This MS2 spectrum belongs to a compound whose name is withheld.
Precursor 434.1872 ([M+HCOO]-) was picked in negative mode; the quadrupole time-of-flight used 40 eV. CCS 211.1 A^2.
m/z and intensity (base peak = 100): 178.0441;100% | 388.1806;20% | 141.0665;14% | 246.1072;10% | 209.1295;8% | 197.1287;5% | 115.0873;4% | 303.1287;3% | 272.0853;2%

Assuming [M+HCOO]-, what neutral mass results? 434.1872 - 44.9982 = 389.1890 Da.
Of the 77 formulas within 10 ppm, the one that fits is C19H27N5O2S (+1.2 ppm, RDBE 9).
Going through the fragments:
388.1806 C19H26N5O2S-, loss of formic acid from the adduct (CH2O2)
246.1072 C13H16N3S-, loss of C7H12N2O4
209.1295 C11H17N2O2-, loss of C9H11N3O2S
197.1287 C10H17N2O2-, loss of C10H11N3O2S
178.0441 C8H8N3S-, loss of C12H20N2O4
141.0665 C6H9N2O2-, loss of C14H19N3O2S
115.0873 C5H11N2O-, loss of C15H17N3O3S
Give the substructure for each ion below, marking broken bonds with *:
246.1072 *C1CCN(c2ncnc3sc(C)c(C)c23)CC1
209.1295 *CCC(CC*)C(=O)NCC(=O)NCCC
178.0441 *N(*)c1ncnc2sc(C)c(C)c12
141.0665 *C(=O)NCC(=O)NCCC
Everything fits 2-[(1-{5,6-dimethylthieno[2,3-d]pyrimidin-4-yl}piperidin-4-yl)formamido]-N-propylacetamide, C19H27N5O2S, SMILES C(CC)NC(=O)CNC(=O)C1CCN(c2ncnc3sc(C)c(C)c23)CC1.
